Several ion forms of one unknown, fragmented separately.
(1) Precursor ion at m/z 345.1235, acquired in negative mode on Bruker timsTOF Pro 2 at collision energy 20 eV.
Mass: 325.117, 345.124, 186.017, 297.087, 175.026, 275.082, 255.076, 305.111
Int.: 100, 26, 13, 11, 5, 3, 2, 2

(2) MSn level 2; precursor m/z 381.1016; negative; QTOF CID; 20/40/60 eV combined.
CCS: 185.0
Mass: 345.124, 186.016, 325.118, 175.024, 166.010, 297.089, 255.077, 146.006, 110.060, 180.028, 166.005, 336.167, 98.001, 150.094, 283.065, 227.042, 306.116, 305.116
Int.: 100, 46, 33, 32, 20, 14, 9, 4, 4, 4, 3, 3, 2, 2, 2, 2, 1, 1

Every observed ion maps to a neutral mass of 346.1308 from 345.1235 as [M-H]-, 346.1322 from 381.1016 as [M+Cl]-.
Formula	C16H18F4N2O2
Fragments	from the [M+Cl]- precursor, 345.124 C16H17F4N2O2-; 325.118 C16H16F3N2O2-; 166.010 C8H2F2NO-; 110.060 C6H8NO-
Smiles	O=C(C(C)C)N1CCCC1C(=O)Nc1cc(C(F)(F)F)ccc1F
